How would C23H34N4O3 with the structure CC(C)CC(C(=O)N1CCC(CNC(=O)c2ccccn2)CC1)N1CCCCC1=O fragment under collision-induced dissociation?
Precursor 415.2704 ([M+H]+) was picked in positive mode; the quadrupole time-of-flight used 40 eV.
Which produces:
168.139	100.0% C10H18NO+
112.076	15.4% C6H10NO+
196.134	11.8% C11H18NO2+
100.075	2.5% C5H10NO+
84.082	2.2% C5H10N+
